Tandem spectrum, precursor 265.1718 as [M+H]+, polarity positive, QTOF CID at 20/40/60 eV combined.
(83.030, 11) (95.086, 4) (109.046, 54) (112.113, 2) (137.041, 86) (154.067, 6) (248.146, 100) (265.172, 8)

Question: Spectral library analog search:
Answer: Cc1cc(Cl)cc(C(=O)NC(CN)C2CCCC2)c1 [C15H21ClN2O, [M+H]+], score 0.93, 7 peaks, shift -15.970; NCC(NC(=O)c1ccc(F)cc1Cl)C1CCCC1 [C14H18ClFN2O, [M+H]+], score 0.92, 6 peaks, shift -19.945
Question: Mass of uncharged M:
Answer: 264.1638
Question: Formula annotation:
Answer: C15H21FN2O
Question: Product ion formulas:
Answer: 248.146 C15H19FNO+, 154.067 C8H9FNO+, 137.041 C8H6FO+, 109.046 C7H6F+, 95.086 C7H11+
Question: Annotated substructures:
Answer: amide; primary amine; benzene ring; aryl fluoride
Question: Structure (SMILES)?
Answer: Cc1cc(F)ccc1C(=O)NC(CN)C1CCCC1
